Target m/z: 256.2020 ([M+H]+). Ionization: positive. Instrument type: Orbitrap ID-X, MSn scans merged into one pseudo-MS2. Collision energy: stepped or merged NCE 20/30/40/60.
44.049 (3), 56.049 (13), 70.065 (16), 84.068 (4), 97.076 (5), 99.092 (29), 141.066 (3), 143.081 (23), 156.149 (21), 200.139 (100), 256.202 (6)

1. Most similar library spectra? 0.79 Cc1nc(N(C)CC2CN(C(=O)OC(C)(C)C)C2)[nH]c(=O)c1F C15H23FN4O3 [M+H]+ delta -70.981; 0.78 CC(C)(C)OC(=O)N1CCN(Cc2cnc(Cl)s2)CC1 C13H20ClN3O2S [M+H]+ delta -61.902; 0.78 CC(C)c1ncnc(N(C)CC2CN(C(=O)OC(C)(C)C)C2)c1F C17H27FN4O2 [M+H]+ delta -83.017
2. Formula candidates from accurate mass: C13H25N3O2 (+0.2 ppm)
3. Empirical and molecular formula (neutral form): C13H25N3O2
4. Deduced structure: CC(C)(C)OC(=O)N1CCN(CC2CNC2)CC1
